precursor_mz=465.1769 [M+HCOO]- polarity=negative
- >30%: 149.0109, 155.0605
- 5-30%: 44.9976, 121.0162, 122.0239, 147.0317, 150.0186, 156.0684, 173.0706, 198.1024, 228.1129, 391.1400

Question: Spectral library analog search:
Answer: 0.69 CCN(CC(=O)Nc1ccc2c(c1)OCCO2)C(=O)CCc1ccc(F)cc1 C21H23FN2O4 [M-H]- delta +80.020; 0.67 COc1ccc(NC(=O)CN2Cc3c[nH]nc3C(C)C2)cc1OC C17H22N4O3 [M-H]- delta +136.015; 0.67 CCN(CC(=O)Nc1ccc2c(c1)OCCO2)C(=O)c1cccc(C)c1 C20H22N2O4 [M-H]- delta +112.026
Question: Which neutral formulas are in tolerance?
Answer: C16H35ClFN2O3PS (+2.0 ppm), C23H24N4O4 (-2.5 ppm), C18H33ClF3O3P (-5.0 ppm); 77 CHNOPSFCl formulas within 5 ppm
Question: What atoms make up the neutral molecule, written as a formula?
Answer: C23H24N4O4
Question: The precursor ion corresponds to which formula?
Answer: C24H25N4O6-
Question: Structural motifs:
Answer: amide; benzene ring; morpholine; pyrazole
Question: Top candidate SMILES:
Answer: O=C(Cn1cc(-c2ccccc2)c(N2CCOCC2)n1)Nc1ccc2c(c1)OCCO2
Question: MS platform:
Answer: Orbitrap ID-X
Question: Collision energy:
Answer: NCE 60%
